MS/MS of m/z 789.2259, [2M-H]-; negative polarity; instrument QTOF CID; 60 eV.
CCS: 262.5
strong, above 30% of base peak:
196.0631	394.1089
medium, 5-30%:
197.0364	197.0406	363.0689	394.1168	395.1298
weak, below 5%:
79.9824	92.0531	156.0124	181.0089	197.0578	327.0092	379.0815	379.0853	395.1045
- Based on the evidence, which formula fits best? C18H17N7O2S
- What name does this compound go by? 3-(1-{[3-(pyridin-2-yl)-[1,2,4]triazolo[4,3-b]pyridazin-6-yl]amino}ethyl)benzene-1-sulfonamide
- Structure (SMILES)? CC(Nc1ccc2nnc(-c3ccccn3)n2n1)c1cccc(S(N)(=O)=O)c1
